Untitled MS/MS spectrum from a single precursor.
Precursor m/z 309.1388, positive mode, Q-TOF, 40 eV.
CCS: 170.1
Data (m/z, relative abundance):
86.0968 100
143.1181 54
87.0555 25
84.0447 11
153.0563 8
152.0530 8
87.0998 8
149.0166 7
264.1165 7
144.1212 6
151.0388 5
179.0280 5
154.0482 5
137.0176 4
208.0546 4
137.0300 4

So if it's [M+H]+, the molecule itself is 309.1388 - 1.0073 = 308.1315 Da.
Entry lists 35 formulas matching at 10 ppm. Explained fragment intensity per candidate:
C9H15F3N8O -1.8 ppm, 89%
C14H20N4O2S +2.7 ppm, 95%
C19H17FN2O -3.1 ppm, 88%
C11H18F2N4O4 +6.2 ppm, 91%
C14H20N4O2S accounts for the largest share of fragment intensity and is selected (+2.7 ppm, RDBE 7).
Reading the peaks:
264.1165 C13H18N3OS+, loss of formamide (or NH3 + CO) (CH3NO)
208.0546 C9H10N3OS+, loss of C5H11NO
179.0280 C8H7N2OS+, loss of C6H14N2O
149.0166 C7H5N2S+, loss of C7H16N2O2
143.1181 C7H15N2O+, loss of C7H6N2OS
137.0176 C6H5N2S+, loss of C8H16N2O2
87.0555 C3H7N2O+, loss of C11H14N2OS
86.0968 C5H12N+, loss of C9H9N3O2S
84.0447 C4H6NO+, loss of C10H15N3OS
Pretty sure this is CC(C)CN(CCC(=O)Nc1sccc1C#N)CC(N)=O - formula checks out as C14H20N4O2S.
